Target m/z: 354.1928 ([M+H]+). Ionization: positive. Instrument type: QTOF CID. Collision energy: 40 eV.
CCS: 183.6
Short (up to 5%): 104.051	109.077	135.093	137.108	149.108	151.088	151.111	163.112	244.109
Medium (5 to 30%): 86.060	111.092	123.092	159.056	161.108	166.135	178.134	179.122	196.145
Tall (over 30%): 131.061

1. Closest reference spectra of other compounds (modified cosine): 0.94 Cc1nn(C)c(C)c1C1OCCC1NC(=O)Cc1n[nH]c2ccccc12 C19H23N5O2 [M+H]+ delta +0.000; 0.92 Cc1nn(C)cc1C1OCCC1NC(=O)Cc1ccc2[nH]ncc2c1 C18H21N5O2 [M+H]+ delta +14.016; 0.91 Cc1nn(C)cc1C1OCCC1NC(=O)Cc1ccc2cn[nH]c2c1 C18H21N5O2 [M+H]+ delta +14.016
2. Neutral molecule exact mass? 353.1852
3. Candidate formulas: C19H23N5O2 (+1.0 ppm), C16H27ClF3N3 (+2.7 ppm), C14H29FN3O4P (-6.9 ppm), C15H29ClFN3O3 (-7.4 ppm); 34 CHNOPSFCl formulas within 10 ppm
4. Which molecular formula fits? C19H23N5O2
5. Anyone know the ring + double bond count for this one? 11
6. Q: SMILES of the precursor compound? C(C(=O)NC1CCOC1c1c(C)nn(C)c1C)c1ccc2[nH]ncc2c1
